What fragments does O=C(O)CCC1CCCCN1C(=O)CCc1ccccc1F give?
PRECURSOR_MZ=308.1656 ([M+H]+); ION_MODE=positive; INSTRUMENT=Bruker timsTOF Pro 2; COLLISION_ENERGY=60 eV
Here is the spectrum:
77.0393=15%
79.0546=4%
81.0702=5%
84.0447=9%
95.0862=3%
96.0823=4%
103.0547=44%
109.0457=26%
122.0971=7%
123.0609=18%
138.0919=10%
140.1079=100%
CCS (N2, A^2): 166.3
